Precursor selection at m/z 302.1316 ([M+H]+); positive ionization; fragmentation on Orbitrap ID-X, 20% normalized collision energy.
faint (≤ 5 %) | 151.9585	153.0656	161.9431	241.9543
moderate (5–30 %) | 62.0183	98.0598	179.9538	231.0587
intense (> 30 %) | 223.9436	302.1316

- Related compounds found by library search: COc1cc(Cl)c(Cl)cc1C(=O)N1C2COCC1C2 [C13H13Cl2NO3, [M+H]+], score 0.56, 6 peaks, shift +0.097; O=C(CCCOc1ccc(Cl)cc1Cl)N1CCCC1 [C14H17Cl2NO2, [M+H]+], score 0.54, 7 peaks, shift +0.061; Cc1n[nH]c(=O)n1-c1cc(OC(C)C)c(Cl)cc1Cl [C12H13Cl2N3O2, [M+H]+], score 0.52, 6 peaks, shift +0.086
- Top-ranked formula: C16H19N3OS
- Unsaturation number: 9
- Which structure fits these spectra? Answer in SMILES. CN(C)c1nc(-c2ccccc2)c(C(=O)N2CCCC2)s1
